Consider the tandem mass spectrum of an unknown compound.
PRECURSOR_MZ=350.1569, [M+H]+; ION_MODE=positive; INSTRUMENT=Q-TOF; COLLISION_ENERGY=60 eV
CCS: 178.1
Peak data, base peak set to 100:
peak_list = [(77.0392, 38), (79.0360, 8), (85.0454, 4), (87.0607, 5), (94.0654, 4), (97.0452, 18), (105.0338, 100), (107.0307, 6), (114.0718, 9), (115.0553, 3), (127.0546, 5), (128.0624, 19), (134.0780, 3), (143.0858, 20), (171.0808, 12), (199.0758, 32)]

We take [M+H]+, so the intact neutral weighs 350.1569 - 1.0073 = 349.1496 Da.
10 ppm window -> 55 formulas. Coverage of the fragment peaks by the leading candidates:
C19H21F2NO3 +1.9 ppm, 100%
C15H20FN7S +3.2 ppm, 96%
C13H22F2N5O2P +4.9 ppm, 100%
C22H20FNO2 +5.2 ppm, 96%
C17H21ClFN5 +7.7 ppm, 96%
Fragment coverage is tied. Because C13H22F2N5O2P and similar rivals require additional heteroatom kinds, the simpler C19H21F2NO3 is chosen (+1.9 ppm; RDBE 9).
Diagnostic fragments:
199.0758 C13H11O2+, loss of C6H11F2NO
171.0808 C12H11O+, loss of C7H11F2NO2
143.0858 C11H11+, loss of C8H11F2NO3
128.0624 C10H8+, loss of C9H14F2NO3
105.0338 C7H5O+, loss of C12H17F2NO2
97.0452 C6H6F+, loss of C13H16FNO3
77.0392 C3H6FO+, loss of C16H16FNO2
Suggested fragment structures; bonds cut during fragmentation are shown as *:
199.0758 *C(=O)c1c(-c2ccccc2)oc(C)c1C
171.0808 *c1c(-c2ccccc2)oc(C)c1C
Assigned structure Cc1oc(-c2ccccc2)c(C(=O)N2CCC(O)(C(F)F)CC2)c1C; molecular formula C19H21F2NO3.
